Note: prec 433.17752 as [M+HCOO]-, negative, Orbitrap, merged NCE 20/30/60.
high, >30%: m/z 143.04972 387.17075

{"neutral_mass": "388.1787", "candidate_formulas": "C24H24N2O3 (+1.6 ppm), C13H27ClF2N6O3 (-2.1 ppm), C18H25N6O2P (+4.3 ppm); 47 CHNOPSFCl formulas within 5 ppm", "formula": "C24H24N2O3", "rdbe": "14", "smiles": "Cc1cc(NC(=O)COc2ccc3ccccc3c2)ccc1N1CCCCC1=O"}
